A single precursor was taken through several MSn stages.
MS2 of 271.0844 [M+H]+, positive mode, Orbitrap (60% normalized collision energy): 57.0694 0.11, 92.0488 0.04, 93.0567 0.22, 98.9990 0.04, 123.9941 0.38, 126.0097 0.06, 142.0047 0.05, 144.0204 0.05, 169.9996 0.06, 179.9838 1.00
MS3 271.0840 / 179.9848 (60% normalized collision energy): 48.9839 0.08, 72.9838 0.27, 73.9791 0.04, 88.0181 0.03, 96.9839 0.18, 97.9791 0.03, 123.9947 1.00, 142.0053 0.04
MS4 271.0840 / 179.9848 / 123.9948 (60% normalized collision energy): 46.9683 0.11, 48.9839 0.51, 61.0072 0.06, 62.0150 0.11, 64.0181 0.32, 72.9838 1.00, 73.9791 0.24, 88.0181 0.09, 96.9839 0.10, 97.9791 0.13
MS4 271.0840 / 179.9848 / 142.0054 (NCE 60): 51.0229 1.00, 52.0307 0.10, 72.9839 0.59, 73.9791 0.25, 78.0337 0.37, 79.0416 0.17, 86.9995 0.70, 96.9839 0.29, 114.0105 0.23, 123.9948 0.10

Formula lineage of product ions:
C12H16ClN2O3+, minus C4H13NO gives C8H3ClNO2+, minus C2O2 gives C6H3ClN+
Q: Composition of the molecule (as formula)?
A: C12H15ClN2O3
Q: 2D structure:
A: CC(C)(C)NC(=O)Nc1ccc(Cl)c(C(=O)O)c1
